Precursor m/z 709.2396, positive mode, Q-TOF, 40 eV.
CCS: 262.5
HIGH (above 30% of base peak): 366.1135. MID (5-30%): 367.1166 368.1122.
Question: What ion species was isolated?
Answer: [2M+Na]+
Question: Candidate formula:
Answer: C19H21NO3S
